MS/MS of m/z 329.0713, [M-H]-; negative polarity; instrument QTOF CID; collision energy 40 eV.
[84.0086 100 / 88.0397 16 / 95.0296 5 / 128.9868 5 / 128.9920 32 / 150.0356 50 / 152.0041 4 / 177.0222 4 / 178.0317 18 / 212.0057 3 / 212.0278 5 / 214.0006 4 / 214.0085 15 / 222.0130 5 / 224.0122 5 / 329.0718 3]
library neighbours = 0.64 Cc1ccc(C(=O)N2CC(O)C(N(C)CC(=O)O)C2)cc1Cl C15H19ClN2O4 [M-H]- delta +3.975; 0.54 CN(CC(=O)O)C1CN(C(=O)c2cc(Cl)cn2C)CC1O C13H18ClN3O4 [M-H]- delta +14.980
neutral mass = 330.0783
formula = C14H16ClFN2O4
smiles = CN(CC(=O)O)C1CN(C(=O)c2cccc(F)c2Cl)CC1O
